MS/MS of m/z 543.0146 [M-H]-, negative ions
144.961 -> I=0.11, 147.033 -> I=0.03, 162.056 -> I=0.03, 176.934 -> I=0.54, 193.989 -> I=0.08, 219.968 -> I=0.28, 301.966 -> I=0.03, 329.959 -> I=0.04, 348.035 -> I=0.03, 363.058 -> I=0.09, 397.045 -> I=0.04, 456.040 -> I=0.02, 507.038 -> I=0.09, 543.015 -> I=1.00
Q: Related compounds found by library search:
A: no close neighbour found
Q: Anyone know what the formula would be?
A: C23H17Cl2F3N2O4S
Q: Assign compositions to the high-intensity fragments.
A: 507.038 C23H15ClF3N2O4S-; 219.968 C7HF3NO2S-; 176.934 C6H3Cl2S-; 144.961 C6H3Cl2-
Q: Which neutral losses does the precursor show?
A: ClH (hydrogen chloride) to 507.038
Q: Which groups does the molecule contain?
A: amide, methoxy, benzene ring, pyridine, trifluoromethyl, aryl chloride
Q: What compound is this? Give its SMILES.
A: COc1cc2c(cc1OC)CN(C(=O)c1c(Sc3c(Cl)cccc3Cl)cc(C(F)(F)F)[nH]c1=O)C2
Q: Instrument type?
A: Orbitrap ID-X
Q: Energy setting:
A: merged NCE 20/30/60
